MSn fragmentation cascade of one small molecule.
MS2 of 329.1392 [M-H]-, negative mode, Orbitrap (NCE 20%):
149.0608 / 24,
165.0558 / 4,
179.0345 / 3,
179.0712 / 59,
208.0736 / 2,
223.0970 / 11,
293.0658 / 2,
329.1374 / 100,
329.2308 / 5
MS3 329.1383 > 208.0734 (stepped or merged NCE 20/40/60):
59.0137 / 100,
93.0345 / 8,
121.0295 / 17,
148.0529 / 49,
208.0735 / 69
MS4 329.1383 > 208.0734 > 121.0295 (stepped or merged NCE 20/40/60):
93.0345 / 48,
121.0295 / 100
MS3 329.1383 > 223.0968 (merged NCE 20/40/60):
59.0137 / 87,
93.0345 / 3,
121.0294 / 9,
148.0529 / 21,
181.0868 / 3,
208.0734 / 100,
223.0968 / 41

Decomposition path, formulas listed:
C19H21O5- -(C8H9O)-> C11H12O4- -(C4H7O2)-> C7H5O2-
C19H21O5- -(C7H6O)-> C12H15O4-
Formula: C19H22O5
Np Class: Shikimates and Phenylpropanoids / Diarylheptanoids / Linear diarylheptanoids
Smiles: COc1cc(CCCOC(=O)CCc2ccc(O)cc2)ccc1O
Name: 3-(4-hydroxy-3-methoxyphenyl)propyl 3-(4-hydroxyphenyl)propanoate
